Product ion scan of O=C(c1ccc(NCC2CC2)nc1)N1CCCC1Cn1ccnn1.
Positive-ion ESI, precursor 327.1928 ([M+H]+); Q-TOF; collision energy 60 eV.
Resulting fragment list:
strong (>30%): 121.0403 106.0532
medium (5-30%): 175.0874 133.0404 93.0453 147.0562 78.0347 118.0600
CCS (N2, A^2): 180.7
